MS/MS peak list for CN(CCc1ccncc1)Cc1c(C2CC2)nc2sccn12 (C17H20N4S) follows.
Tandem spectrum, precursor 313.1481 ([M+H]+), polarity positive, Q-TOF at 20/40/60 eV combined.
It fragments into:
| Product m/z | I(rel) | Ion |
| --- | --- | --- |
| 177.0487 | 100 | C9H9N2S+ |
| 165.0485 | 16 | C8H9N2S+ |
| 106.0656 | 13 | C7H8N+ |
| 149.1076 | 5 | C9H13N2+ |
| 150.0375 | 4 |  |
| 137.0175 | 4 | C6H5N2S+ |
| 111.0016 | 3 |  |
| 313.1499 | 2 | C17H21N4S+ |
| 77.0394 | 2 | C6H5+ |
| 104.0500 | 2 | C7H6N+ |
| 100.0098 | 2 |  |
| 92.0501 | 2 | C6H6N+ |
